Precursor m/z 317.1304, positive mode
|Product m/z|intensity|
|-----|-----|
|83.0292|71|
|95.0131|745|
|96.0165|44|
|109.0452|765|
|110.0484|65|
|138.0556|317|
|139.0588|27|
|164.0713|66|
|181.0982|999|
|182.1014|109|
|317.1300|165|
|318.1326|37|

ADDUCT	[M+H]+
FORMULA	C17H17FN2O3
DIAGNOSTIC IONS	109.0452 = fluorobenzyl
RDBE	10
SMILES	O=C(Cc1ccccc1F)N1CCN(C(=O)c2ccco2)CC1
INSTRUMENT	Bruker timsTOF Pro 2
COLLISION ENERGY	stepped 20/40/60 eV
CCS	172.4
